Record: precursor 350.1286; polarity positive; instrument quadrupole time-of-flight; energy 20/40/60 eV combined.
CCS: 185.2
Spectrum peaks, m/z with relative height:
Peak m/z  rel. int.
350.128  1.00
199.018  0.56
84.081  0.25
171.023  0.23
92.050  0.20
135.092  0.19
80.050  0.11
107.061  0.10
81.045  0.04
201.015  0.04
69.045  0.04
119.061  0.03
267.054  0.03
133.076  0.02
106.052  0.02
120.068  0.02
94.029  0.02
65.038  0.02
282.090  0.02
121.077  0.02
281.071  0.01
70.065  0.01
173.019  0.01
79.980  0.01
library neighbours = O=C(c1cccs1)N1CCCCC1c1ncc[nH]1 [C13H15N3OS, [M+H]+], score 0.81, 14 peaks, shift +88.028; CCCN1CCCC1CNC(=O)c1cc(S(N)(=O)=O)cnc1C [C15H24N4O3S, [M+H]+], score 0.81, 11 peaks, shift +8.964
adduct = [M+H]+
neutral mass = 349.1209
candidate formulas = C15H19N5O3S (+1.3 ppm), C12H18ClF2N7O (-4.6 ppm), C12H25F2NO4S2 (+5.8 ppm), C10H17F2N9OS (-9.1 ppm); 79 CHNOPSFCl formulas within 10 ppm
formula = C15H19N5O3S
smiles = Cc1ncc(S(N)(=O)=O)cc1C(=O)N1CCCCC1c1ncc[nH]1
